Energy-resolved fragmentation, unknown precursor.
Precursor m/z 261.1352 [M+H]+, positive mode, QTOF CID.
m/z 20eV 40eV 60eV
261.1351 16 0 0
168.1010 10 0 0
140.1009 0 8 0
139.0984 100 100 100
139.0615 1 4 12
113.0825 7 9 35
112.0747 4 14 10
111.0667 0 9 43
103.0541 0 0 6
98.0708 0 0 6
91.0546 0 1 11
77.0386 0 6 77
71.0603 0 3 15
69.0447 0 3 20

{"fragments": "139.0984 C6H11N4+, 139.0615 C5H7N4O+, 113.0825 C4H9N4+, 111.0667 C4H7N4+, 91.0546 C7H7+, 77.0386 C6H5+", "formula": "C13H16N4O2", "name": "N-(1,3-dimethyl-1H-1,2,4-triazol-5-yl)-2-phenoxypropanamide", "smiles": "Cc1nc(NC(=O)C(C)Oc2ccccc2)n(C)n1"}
